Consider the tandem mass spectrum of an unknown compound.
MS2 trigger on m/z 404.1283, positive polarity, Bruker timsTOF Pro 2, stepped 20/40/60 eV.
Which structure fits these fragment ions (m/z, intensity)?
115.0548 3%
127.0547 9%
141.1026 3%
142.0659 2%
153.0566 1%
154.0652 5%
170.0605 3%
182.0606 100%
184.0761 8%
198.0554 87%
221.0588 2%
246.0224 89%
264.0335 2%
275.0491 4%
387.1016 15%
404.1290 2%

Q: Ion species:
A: [M+H]+
Q: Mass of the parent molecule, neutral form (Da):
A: 403.1202
Q: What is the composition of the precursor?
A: C19H22N3O5S+
Q: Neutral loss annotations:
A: H3N (ammonia) to 387.1016
Q: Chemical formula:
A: C19H21N3O5S
Q: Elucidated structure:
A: CN1C(=O)c2cccc3c(S(=O)(=O)NCC4(C(N)=O)CCOCC4)ccc1c23
